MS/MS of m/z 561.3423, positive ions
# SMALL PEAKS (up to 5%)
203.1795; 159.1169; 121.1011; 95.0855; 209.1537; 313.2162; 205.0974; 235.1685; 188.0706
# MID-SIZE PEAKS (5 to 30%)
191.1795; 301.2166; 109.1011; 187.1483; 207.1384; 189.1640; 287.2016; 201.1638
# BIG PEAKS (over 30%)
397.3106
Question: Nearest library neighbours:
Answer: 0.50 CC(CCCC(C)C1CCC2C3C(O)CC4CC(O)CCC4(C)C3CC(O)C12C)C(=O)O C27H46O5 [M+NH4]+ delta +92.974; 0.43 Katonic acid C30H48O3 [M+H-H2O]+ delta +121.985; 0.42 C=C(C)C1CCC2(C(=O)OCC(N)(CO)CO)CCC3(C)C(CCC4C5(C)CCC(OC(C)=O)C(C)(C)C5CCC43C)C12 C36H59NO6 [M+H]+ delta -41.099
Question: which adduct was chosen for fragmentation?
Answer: [M+H]+
Question: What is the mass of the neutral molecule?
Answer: 560.3349
Question: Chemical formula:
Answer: C32H48O8
Question: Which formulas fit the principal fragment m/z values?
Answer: 397.3106 C27H41O2+, 301.2166 C20H29O2+, 287.2016 C19H27O2+, 207.1384 C13H19O2+, 191.1795 C14H23+, 189.1640 C14H21+, 187.1483 C14H19+, 109.1011 C8H13+
Question: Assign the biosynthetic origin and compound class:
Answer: Terpenoids; Triterpenoids; Dammarane and Protostane triterpenoids
Question: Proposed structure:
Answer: CC(=O)OC1CC2C3(C)CCC(OC(=O)CC(=O)O)C(C)(C)C3CCC2(C)C2(C)CCC(C3(C)CCC(=O)O3)C12
Question: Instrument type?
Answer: Orbitrap ID-X
Question: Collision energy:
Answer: NCE 20%
